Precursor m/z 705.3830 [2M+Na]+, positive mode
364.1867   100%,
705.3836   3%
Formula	C17H23N7O
Precursor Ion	C34H46N14NaO2+
Instrument	Bruker timsTOF Pro 2
Collision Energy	20/40/60 eV combined
Ccs	253.2
